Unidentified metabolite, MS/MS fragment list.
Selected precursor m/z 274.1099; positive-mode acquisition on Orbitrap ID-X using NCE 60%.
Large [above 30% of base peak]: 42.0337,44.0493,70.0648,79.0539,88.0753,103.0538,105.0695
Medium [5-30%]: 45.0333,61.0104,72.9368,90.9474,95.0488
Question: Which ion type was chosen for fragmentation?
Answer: [M+H]+
Question: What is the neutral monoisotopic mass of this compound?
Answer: 273.1035
Question: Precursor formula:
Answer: C12H20NO4S+
Question: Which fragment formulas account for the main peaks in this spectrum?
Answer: 105.0695 C8H9+, 103.0538 C8H7+, 88.0753 C4H10NO+, 70.0648 C4H8N+, 45.0333 C2H5O+, 44.0493 C2H6N+, 42.0337 C2H4N+
Question: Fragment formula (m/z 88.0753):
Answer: C4H10NO+
Question: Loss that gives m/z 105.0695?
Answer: C4H11NO4S
Question: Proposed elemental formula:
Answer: C12H19NO4S
Question: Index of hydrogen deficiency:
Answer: 4
Question: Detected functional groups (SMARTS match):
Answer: alcohol, sulfonamide, benzene ring
Question: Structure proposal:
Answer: Cc1ccc(S(=O)(=O)N(CCO)CCO)c(C)c1
